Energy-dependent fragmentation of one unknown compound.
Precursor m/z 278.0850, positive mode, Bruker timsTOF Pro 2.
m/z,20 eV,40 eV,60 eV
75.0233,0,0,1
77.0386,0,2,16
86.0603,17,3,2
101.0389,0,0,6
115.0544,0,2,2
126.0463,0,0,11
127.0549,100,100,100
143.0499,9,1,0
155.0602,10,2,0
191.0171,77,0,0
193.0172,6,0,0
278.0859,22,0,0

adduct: [M+H]+
fragments: 191.0171 C10H7O2S+, 127.0549 C10H7+, 126.0463 C10H6+, 86.0603 C4H8NO+, 77.0386 C6H5+
formula: C14H15NO3S
smiles: O=S(=O)(c1cccc2ccccc12)N1CCOCC1
name: 4-(naphthalene-1-sulfonyl)morpholine
